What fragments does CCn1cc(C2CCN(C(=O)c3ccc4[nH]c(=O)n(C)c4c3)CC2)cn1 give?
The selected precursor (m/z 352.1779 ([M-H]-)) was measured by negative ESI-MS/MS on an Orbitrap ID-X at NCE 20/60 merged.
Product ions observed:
352.1780: 1.00 C19H22N5O2- / 337.1566: 0.04 / 336.1463: 0.04 C18H18N5O2- / 324.1471: 0.09 C17H18N5O2- / 322.1312: 0.12 C17H16N5O2- / 202.0624: 0.08 C10H8N3O2- / 149.0353: 0.07 / 147.0560: 0.04 C8H7N2O- / 146.0485: 0.25 C8H6N2O- / 132.0328: 0.07 C7H4N2O- / 41.9984: 0.05 CNO-
